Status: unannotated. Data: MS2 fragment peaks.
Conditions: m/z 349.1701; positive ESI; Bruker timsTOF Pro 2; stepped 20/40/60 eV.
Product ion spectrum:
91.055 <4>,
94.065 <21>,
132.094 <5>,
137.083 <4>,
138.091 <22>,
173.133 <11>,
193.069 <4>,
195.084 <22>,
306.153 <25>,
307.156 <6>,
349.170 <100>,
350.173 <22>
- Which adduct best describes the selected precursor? [M+H]+
- MONOISOTOPIC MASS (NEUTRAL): 348.1620
- Write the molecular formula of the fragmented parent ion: C17H25N4O2S+
- What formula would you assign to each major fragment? 195.084 C11H15OS+, 132.094 C10H12+, 91.055 C7H7+
- Fragment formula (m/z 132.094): C10H12+
- What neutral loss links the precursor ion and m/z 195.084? C6H10N4O
- Which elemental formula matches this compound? C17H24N4O2S
- Note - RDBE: 8
- Which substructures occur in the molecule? sulfone, benzene ring
- SMILES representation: Cc1ccc(C(C)(C)C)cc1S(=O)(=O)C(C)c1nnnn1C1CC1
